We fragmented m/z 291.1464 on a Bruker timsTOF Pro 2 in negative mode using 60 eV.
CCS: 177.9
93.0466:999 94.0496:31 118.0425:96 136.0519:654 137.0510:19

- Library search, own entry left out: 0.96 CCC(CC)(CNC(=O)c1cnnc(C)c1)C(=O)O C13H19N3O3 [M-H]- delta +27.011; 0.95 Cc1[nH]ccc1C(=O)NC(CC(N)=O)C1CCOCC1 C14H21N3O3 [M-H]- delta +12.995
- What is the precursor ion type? [M-H]-
- State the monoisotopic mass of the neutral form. 292.1535
- Deduce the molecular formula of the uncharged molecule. C14H20N4O3
- Parent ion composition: C14H19N4O3-
- Formula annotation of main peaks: 136.0519 C6H6N3O-, 118.0425 C6H4N3-, 93.0466 C5H5N2-
- The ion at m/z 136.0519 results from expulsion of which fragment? C8H13NO2
- Best-matching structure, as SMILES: CC1(C)CC(NC(=O)Nc2ccc(C(N)=O)nc2)CCO1
